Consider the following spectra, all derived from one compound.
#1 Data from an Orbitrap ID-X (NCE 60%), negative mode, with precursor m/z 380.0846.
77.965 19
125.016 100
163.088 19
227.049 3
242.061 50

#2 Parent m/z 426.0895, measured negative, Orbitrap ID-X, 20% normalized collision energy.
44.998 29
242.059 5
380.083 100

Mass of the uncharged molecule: 381.0919 from 380.0846 as [M-H]-; 381.0913 from 426.0895 as [M+HCOO]-.
1. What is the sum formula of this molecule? C17H20ClN3O3S
2. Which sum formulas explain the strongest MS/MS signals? from the [M-H]- precursor, 163.088 C9H11N2O-, 125.016 C7H6Cl-, 77.965 NO2S-
3. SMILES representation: CN1CCCn2cc(S(=O)(=O)NCCc3ccc(Cl)cc3)cc2C1=O
4. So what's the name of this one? N-[2-(4-CHLOROPHENYL)ETHYL]-2-METHYL-1-OXO-1H,2H,3H,4H,5H-PYRROLO[1,2-A][1,4]DIAZEPINE-8-SULFONAMIDE
